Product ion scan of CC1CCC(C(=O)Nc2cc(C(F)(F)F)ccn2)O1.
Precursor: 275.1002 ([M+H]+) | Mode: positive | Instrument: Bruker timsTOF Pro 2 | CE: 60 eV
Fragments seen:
215.0437 <10>, 187.0488 <15>, 164.0323 <6>, 163.0488 <26>, 146.0220 <100>, 126.0158 <37>, 118.0532 <6>, 75.0046 <6>
CCS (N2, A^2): 156.7
